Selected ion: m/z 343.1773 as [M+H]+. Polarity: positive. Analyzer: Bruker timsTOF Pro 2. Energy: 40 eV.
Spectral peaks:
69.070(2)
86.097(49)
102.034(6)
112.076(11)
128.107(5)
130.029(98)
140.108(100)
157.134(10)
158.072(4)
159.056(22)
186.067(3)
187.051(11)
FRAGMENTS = 140.108 C8H14NO+, 130.029 C8H4NO+, 86.097 C5H12N+
FORMULA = C18H22N4O3
RDBE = 10
NAME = 2-[(4-cyanophenyl)formamido]-N-[3-oxo-3-(piperidin-1-yl)propyl]acetamide
SMILES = N#Cc1ccc(C(=O)NCC(=O)NCCC(=O)N2CCCCC2)cc1
